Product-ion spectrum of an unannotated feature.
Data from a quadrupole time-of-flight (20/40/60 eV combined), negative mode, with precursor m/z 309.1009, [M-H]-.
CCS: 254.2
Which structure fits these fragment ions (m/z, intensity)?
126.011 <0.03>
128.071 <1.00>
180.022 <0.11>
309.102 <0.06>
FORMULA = C15H19ClN2O3
SMILES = CC1(C(=O)O)CCCN1CCC(=O)Nc1ccc(Cl)cc1
